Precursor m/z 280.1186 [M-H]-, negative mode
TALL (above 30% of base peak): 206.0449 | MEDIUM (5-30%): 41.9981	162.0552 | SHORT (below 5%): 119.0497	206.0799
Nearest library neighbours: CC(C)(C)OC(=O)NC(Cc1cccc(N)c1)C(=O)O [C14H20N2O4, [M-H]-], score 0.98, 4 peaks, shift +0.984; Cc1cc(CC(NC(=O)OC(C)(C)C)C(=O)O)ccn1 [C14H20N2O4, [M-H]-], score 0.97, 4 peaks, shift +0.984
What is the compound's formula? C14H19NO5
Key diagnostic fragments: 41.9981 = cyanate
Propose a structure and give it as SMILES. CC(C)(C)OC(=O)NC(CC(=O)O)c1cccc(O)c1
Instrument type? Orbitrap ID-X
Collision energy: NCE 15%
